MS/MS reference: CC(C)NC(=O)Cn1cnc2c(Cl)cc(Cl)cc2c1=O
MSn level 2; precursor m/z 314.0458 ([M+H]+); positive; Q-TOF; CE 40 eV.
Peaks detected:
+++ >30%: m/z 214.978 [C8H5Cl2N2O+]
++ 5-30%: m/z 100.077 [C5H10NO+], 196.967 [C8H3Cl2N2+], 226.978 [C9H5Cl2N2O+], 197.952 [C8H2Cl2NO+]
+ <5%: m/z 199.966, 72.082 [C4H10N+], 314.047 [C13H14Cl2N3O2+]
